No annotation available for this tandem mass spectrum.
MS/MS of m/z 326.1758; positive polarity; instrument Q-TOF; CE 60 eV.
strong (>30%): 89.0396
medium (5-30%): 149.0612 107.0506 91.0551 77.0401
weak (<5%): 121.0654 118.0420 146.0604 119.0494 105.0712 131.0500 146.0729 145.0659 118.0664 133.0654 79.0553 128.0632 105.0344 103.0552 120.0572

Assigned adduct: [M+H]+. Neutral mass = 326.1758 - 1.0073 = 325.1685 Da.
10 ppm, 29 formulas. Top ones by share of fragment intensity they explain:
C13H23N7OS +0.1 ppm, 100%
C17H24FNO4 -1.3 ppm, 100%
C20H23NO3 +2.2 ppm, 100%
C15H24ClN5O +4.9 ppm, 100%
Candidate C20H23NO3 preferred (+2.2 ppm, RDBE 10); candidates such as C13H23N7OS achieve the same coverage only with more heteroatom kinds.
Major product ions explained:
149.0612 C9H9O2+, loss of C11H15NO
121.0654 C8H9O+, loss of C12H15NO2
118.0420 C8H6O+, loss of C12H18NO2
107.0506 C7H7O+, loss of C13H17NO2
91.0551 C7H7+, loss of C13H17NO3; benzyl/tropylium
89.0396 C7H5+, loss of C13H19NO3
77.0401 C6H5+, loss of C14H19NO3; phenyl
Assigned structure COCc1ccc(C(=O)N2CCC(c3ccc(O)cc3)CC2)cc1; molecular formula C20H23NO3.
